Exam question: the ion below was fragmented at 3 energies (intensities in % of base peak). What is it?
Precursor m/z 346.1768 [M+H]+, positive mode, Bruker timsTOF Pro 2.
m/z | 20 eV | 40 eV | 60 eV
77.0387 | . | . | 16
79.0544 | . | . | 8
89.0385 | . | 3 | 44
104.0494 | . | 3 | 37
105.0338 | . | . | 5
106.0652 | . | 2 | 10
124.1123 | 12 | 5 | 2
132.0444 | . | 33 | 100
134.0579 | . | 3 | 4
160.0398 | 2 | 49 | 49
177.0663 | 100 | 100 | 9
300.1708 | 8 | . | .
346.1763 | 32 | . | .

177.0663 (C9H9N2O2+) dominates at low energy and 132.0444 (C8H6NO+) at high energy.
1. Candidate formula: C18H23N3O4
2. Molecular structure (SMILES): NC(=O)NCc1ccc(C(=O)N2C(C(=O)O)CC3CCCCC32)cc1
